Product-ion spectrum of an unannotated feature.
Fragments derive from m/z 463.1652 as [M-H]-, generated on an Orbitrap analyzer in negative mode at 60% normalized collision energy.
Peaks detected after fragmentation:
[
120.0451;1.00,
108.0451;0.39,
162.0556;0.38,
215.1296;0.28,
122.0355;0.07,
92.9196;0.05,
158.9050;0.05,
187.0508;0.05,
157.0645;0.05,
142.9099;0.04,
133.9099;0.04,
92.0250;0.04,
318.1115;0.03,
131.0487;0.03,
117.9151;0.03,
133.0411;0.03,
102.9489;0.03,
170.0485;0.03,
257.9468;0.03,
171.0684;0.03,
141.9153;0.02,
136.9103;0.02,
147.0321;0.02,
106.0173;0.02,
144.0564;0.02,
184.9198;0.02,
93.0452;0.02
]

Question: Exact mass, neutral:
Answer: 464.1728
Question: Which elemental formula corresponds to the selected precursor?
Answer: C24H24ClN6O2-
Question: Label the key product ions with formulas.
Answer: 120.0451 C7H6NO-, 108.0451 C6H6NO-, 92.0250 C4H2N3-
Question: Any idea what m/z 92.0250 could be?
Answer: C4H2N3-
Question: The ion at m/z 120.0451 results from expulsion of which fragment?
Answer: C17H18ClN5O
Question: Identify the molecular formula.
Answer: C24H25ClN6O2
Question: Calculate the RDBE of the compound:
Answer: 15
Question: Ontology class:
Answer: Diazinanes / Piperazines
Question: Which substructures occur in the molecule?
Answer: amide; tertiary amine; aniline nitrogen; benzene ring; piperazine; pyrimidine; aryl chloride
Question: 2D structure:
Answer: C=CC(=O)Nc1cccc(Oc2nc(Nc3ccc(N4CCN(C)CC4)cc3)ncc2Cl)c1
